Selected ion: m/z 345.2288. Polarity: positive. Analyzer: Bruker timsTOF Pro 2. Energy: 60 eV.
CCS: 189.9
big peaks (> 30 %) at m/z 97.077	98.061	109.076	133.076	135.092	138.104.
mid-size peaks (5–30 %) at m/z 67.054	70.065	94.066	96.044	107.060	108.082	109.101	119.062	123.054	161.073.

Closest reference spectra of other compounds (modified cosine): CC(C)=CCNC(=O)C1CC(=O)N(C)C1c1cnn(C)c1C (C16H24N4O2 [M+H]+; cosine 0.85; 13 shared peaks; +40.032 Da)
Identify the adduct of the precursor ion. [M+H]+
Composition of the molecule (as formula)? C19H28N4O2
Which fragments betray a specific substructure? 70.065 = pyrrolinium (proline/pyrrolidine immonium)
Rings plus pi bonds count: 8
Structural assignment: Cc1c(C2C(C(=O)NCCC3=CCCCC3)CC(=O)N2C)cnn1C
